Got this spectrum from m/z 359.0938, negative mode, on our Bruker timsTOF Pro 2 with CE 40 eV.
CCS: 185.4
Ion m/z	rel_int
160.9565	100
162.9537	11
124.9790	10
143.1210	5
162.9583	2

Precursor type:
[M-H]-
Which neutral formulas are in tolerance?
C16H22Cl2N2O3 (+0.9 ppm), C15H22ClN2O4P (+1.4 ppm), C14H21ClN4O3S (-3.4 ppm), C16H21ClO7 (+9.7 ppm); 117 CHNOPSFCl formulas within 10 ppm
Formula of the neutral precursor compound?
C16H22Cl2N2O3
Which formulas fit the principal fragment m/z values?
160.9565 C6H3Cl2O-; 124.9790 C6H2ClO-
Groups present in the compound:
amide, benzene ring, aryl chloride
Molecular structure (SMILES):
CC(Oc1ccc(Cl)cc1Cl)C(=O)N(C)CC(=O)NC(C)(C)C
Identify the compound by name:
N-[(tert-butylcarbamoyl)methyl]-2-(2,4-dichlorophenoxy)-N-methylpropanamide
